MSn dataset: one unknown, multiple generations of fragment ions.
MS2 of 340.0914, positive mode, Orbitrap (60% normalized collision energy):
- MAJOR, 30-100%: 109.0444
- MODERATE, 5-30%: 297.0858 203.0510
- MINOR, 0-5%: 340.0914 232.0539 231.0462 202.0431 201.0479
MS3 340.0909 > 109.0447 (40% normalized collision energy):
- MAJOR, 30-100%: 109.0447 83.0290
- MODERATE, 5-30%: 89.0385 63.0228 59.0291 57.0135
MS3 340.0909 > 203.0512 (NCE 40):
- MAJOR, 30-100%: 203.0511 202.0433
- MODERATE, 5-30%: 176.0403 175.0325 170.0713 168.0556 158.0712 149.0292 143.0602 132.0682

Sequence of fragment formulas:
C18H15FN3OS+ -(C11H9N3OS)-> C7H6F+
C18H15FN3OS+ -(C8H6FO)-> C10H9N3S+
Q: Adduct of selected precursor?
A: [M+H]+
Q: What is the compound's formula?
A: C18H14FN3OS
Q: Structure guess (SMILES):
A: Cc1cc(C)c2c(n1)sc1c(=O)n(Cc3ccc(F)cc3)cnc12
